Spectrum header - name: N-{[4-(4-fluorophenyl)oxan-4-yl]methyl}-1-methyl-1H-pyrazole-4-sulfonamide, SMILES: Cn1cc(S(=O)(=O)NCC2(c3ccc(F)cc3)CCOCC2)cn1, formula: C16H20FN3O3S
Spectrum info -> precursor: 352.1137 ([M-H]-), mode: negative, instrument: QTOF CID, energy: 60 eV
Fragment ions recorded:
strong (>30%): 81.0461 [C4H5N2-] 121.0459 [C8H6F-] 147.0617 [C10H8F-] 177.0721 [C11H10FO-] 159.0621 [C11H8F-]
medium (5-30%): 95.0307 [C6H4F-] 145.0077 [C4H5N2O2S-] 145.0460 [C10H6F-] 175.0574 [C11H8FO-] 157.0644 119.0338 103.0190
Collision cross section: 182.2
